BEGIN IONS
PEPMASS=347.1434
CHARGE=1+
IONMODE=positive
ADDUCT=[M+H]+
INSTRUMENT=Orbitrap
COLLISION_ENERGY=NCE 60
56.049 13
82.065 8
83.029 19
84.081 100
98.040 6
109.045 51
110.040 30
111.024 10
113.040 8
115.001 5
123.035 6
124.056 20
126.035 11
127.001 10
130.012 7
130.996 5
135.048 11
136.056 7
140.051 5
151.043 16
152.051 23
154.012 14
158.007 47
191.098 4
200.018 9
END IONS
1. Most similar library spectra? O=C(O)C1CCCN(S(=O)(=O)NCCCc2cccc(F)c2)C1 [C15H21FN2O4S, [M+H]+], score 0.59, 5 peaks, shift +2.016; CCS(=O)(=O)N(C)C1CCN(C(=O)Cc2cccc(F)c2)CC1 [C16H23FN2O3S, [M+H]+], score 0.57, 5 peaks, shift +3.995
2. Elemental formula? C15H23FN2O4S
3. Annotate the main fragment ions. 158.007 C6H5FNOS+; 109.045 C7H6F+; 84.081 C5H10N+
4. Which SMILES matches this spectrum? C(C)OC1CCCN(S(=O)(=O)c2cc(F)ccc2NCCO)C1
